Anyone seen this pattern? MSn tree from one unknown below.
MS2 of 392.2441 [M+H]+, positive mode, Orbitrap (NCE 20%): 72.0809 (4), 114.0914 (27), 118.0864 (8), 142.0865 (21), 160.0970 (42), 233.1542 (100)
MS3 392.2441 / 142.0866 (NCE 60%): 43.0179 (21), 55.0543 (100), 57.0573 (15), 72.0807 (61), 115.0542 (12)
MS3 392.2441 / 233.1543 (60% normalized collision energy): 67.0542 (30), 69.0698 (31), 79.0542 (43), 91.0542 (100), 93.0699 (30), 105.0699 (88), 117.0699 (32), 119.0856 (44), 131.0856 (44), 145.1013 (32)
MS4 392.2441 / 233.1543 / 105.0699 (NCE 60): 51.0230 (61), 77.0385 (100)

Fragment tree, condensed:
C22H34NO5+, minus C15H22O3 gives C7H12NO2+
C22H34NO5+, minus C7H13NO3 gives C15H21O2+, minus C7H12O2 gives C8H9+
Anyone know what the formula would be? C22H33NO5
Compound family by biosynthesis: Terpenoids > Sesquiterpenoids
Which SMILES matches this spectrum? CC(=O)NC(C(=O)OC1CCC(C)(C)C2CC=C3C(=O)OCC3C12C)C(C)C
Any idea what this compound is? Berkedrimane A
Detected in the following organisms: Penicillium solitum
